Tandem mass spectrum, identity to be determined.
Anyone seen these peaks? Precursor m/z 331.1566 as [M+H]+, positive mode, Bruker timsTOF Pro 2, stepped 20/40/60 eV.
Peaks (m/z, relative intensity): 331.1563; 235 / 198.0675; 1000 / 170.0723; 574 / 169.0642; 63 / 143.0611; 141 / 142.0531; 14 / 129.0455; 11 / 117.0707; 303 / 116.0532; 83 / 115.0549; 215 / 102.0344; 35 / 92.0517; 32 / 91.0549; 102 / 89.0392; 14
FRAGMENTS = 198.0675 C11H8N3O+, 170.0723 C10H8N3+, 143.0611 C9H7N2+, 117.0707 C9H9+, 115.0549 C9H7+
DIAGNOSTIC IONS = 91.0549 = benzyl/tropylium
FORMULA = C20H18N4O
RDBE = 14
GROUPS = amide, aniline nitrogen, benzene ring
SMILES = O=C(NCC1Cc2ccccc21)c1cccc(Nc2cnccn2)c1
